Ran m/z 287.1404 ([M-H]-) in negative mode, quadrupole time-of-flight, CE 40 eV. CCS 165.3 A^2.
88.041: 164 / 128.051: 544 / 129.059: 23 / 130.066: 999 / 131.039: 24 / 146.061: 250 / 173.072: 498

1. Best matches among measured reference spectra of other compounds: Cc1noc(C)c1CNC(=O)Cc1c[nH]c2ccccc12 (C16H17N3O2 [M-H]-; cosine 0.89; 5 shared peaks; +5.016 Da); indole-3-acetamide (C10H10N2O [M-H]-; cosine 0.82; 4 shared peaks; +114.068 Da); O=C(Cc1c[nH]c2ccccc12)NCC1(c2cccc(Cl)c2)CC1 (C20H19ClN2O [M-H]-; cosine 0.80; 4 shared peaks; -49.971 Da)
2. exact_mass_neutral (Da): 288.1474
3. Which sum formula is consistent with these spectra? C16H20N2O3
4. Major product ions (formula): 173.072 C10H9N2O-; 130.066 C9H8N-; 128.051 C9H6N-
5. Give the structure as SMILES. CC(C)OC(=O)CCNC(=O)Cc1c[nH]c2ccccc12
6. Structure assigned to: propan-2-yl 3-[2-(1H-indol-3-yl)acetamido]propanoate
